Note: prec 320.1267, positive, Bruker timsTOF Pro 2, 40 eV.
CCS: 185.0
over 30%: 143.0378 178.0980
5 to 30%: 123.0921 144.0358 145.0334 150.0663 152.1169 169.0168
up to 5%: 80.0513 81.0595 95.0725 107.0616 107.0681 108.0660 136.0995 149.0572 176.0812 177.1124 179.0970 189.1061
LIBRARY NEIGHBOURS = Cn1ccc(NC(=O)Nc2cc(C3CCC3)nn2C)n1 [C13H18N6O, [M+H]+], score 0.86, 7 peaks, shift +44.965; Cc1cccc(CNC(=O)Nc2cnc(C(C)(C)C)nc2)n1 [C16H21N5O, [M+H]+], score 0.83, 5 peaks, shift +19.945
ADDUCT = [M+H]+
FORMULA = C15H18ClN5O
FRAGMENTS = 178.0980 C9H12N3O+; 150.0663 C7H8N3O+; 143.0378 C6H8ClN2+
SMILES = CCNc1cc(CNC(=O)Nc2ccnc(C)c2Cl)ccn1
